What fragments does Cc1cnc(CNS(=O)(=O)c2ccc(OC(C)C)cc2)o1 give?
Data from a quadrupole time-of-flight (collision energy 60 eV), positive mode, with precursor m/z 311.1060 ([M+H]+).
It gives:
65.0393 (4, C5H5+), 81.0335 (16, C5H5O+), 84.0448 (3, C4H6NO+), 93.0339 (100, C6H5O+), 96.0446 (50, C5H6NO+), 109.0285 (42), 121.0398 (10)
CCS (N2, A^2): 176.6
